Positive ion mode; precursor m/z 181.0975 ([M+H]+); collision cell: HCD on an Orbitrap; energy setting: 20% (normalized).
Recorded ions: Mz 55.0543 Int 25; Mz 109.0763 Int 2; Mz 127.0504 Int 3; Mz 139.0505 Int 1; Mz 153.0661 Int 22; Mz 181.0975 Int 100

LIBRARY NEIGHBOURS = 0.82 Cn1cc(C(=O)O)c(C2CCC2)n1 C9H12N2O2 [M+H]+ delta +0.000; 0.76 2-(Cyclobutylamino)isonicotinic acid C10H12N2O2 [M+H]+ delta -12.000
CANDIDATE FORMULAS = C9H12N2O2 (+1.9 ppm), C6H13FN2O3 (-4.4 ppm)
FORMULA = C9H12N2O2
PRECURSOR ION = C9H13N2O2+
RDBE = 5
SMILES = Cn1ncc(C2CCC2)c1C(=O)O
